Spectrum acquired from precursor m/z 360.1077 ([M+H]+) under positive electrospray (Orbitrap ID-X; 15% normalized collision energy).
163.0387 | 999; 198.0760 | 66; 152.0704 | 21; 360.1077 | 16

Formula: C18H17NO7
Precursor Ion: C18H18NO7+
Fragments: 198.0760 C9H12NO4+; 163.0387 C9H7O3+
Neutral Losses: C9H6O3 (a caffeoyl unit) to 198.0760
Smiles: O=C(C=Cc1ccc(O)c(O)c1)NC(Cc1ccc(O)c(O)c1)C(=O)O
Name: trans-Clovamide
